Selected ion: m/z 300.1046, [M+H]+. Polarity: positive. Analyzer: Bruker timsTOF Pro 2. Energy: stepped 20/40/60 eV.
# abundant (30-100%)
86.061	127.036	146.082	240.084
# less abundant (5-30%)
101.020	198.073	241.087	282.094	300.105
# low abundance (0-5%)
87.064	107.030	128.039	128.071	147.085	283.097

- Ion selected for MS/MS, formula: C14H16F2NO4+
- Candidate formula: C14H15F2NO4
- Substructures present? carboxylic acid; amide; benzene ring; morpholine; aryl fluoride
- Deduced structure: O=C(O)CC1COCCN1C(=O)Cc1cccc(F)c1F
